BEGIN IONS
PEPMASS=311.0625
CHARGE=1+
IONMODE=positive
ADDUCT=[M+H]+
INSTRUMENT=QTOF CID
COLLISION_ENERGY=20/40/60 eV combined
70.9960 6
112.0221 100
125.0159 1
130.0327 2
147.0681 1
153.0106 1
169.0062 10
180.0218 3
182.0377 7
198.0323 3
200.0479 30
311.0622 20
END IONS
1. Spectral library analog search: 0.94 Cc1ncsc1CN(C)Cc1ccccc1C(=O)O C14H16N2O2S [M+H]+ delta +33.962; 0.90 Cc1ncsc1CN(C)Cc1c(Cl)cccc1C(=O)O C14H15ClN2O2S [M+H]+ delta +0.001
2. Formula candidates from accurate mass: C10H13F6O2P (-1.7 ppm), C14H15ClN2O2S (+3.1 ppm), C9H15ClF4N2OS (+7.3 ppm), C15H10N4O2S (+9.0 ppm); 84 CHNOPSFCl formulas within 10 ppm
3. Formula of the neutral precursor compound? C14H15ClN2O2S
4. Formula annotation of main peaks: 200.0479 C9H11ClNO2+; 182.0377 C9H9ClNO+; 112.0221 C5H6NS+
5. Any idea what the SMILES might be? c1nc(C)sc1CN(C)Cc1c(Cl)cccc1C(=O)O
